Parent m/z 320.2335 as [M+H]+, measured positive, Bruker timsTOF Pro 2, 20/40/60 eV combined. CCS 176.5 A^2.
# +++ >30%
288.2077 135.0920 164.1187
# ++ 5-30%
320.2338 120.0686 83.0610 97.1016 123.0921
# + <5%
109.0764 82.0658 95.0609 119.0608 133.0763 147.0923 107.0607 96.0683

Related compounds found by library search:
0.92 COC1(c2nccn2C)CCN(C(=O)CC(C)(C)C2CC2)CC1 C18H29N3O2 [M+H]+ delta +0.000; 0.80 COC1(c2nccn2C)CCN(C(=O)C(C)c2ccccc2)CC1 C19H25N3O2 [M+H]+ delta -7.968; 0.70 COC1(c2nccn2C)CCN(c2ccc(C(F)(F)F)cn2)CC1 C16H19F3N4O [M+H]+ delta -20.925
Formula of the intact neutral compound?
C18H29N3O2
Which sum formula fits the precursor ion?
C18H30N3O2+
Fragmentation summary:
288.2077 C17H26N3O+; 164.1187 C9H14N3+; 135.0920 C8H11N2+; 120.0686 C7H8N2+; 83.0610 C4H7N2+
Neutral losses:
CH4O (methanol) to 288.2077
Structure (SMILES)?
COC1(c2nccn2C)CCN(C(=O)CC2CCCCC2)CC1
